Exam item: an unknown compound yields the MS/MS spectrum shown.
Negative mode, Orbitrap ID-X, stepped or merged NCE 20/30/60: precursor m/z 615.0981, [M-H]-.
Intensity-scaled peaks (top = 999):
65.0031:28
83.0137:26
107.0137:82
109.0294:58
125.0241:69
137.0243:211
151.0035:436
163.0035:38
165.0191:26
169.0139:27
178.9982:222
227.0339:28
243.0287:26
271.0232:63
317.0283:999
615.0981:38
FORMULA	C28H24O16
NAME	Gallomyricitrin
SMILES	CC1OC(Oc2c(-c3cc(O)c(O)c(O)c3)oc3cc(O)cc(O)c3c2=O)C(OC(=O)c2cc(O)c(O)c(O)c2)C(O)C1O
